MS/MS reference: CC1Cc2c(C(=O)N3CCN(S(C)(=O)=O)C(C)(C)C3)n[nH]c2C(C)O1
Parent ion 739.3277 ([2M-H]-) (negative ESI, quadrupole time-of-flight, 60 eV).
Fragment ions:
```
> 369.161; 100 <C16H25N4O4S->
> 248.141; 78 <C13H18N3O2->
> 291.183; 56 <C15H23N4O2->
> 93.997; 46 <CH4NO2S->
> 274.156; 29 <C15H20N3O2->
> 220.110; 22 <C11H14N3O2->
> 204.114; 5 <C11H14N3O->
> 78.974; 5 <HNO2S->
```
CCS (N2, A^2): 267.3
